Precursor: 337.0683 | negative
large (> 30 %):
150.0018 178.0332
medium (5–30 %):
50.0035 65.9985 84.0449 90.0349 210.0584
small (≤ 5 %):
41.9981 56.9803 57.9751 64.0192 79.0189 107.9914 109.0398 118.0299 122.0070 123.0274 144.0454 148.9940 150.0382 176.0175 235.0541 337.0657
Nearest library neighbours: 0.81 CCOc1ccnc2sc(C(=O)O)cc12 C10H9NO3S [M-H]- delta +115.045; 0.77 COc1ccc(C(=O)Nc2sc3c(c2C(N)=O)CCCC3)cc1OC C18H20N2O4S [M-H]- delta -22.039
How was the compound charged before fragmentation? [M-H]-
Possible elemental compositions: C15H18N2O3S2 (-0.9 ppm), C15H13ClF2N4O (+2.9 ppm), C11H21ClF2O5S (-3.1 ppm), C9H15ClN6O6 (+4.2 ppm); 53 CHNOPSFCl formulas within 5 ppm
What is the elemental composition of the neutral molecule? C15H18N2O3S2
Main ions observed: 210.0584 C10H12NO2S-; 178.0332 C9H8NOS-; 150.0018 C7H4NOS-
Diagnostic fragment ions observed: 41.9981 = cyanate
Resolved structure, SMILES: s1c2c(c(C(=O)OC)c1NC(=S)NC(=O)C1CC1)CCCC2
Which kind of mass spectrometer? Orbitrap ID-X, MSn scans merged into one pseudo-MS2
Energy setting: merged NCE 20/30/40/60
